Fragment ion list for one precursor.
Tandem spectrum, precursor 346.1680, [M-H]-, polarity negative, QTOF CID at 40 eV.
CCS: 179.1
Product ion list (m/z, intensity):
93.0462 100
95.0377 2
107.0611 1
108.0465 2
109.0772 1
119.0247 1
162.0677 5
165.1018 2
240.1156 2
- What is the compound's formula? C17H22FN5O2
- Output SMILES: Cc1cc(CN2CC(F)CC2CN(C)C(=O)Nc2cccnc2)on1
- Identity: 3-{[(2S,4S)-4-fluoro-1-[(3-methyl-1,2-oxazol-5-yl)methyl]pyrrolidin-2-yl]methyl}-3-methyl-1-(pyridin-3-yl)urea
